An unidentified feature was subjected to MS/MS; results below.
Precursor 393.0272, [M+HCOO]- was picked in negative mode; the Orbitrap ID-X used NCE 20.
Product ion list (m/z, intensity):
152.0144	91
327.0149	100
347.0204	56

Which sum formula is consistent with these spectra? C14H9ClF4N2O2. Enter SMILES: O=C(Nc1ccc(Cl)c(C(F)(F)F)c1)Nc1ccc(O)cc1F. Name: 1-(4-chloro-3-(trifluoromethyl)phenyl)-3-(2-fluoro-4-hydroxyphenyl)urea.
